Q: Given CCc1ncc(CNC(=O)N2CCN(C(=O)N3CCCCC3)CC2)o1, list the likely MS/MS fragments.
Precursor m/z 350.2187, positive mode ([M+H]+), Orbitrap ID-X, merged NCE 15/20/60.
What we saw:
strong (>30%): 69.0696 112.0755 198.1602
medium (5-30%): 82.0648 110.0599 241.1661
weak (<5%): 41.0385 56.0493 70.0648 84.0804 113.0707 350.2186
